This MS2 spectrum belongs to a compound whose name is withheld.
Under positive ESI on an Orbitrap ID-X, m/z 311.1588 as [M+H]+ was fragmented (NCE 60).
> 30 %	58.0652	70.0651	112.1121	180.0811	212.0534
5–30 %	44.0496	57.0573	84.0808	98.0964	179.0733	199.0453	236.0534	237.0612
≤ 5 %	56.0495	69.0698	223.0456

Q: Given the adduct [M+H]+, what is the neutral mass? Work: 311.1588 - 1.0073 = 310.1515 Da.
Filtering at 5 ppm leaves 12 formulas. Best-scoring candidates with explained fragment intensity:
C13H21F3N2O3 +3.5 ppm, 78%
C19H22N2S +3.7 ppm, 100%
C11H18N8O3 +4.3 ppm, 78%
C15H22N2O5 -4.3 ppm, 62%
Unlike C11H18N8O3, C19H22N2S can explain m/z 180.0811, namely as C13H10N+.
Fragment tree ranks C19H22N2S first (+3.7 ppm, RDBE 10).
Main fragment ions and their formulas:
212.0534 C13H10NS+, loss of C6H13N
180.0811 C13H10N+, loss of C6H13NS
112.1121 C7H14N+, loss of C12H9NS
70.0651 C4H8N+, loss of C15H15NS
58.0652 C3H8N+, loss of C16H15NS
Spectrum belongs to Pecazine (C19H22N2S); structure given as CN1CCCC(CN2c3ccccc3Sc3ccccc32)C1.
